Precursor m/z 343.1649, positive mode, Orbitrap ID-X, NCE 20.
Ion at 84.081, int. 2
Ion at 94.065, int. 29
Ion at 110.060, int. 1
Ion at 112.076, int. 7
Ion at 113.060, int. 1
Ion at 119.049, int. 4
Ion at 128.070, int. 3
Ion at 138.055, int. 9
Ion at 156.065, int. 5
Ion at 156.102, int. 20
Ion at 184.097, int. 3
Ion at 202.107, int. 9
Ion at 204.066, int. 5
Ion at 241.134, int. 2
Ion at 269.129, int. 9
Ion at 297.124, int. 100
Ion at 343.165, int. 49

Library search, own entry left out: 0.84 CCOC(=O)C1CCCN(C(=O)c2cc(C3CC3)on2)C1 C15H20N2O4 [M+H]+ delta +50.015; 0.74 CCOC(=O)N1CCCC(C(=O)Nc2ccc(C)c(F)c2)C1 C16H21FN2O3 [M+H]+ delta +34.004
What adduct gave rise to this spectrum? [M+H]+
What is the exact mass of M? 342.1580
Identify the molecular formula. C19H22N2O4
RDBE: 10
What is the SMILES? C1CCN(C(=O)c2cc(-c3ccc(C)cc3)on2)CC1C(=O)OCC
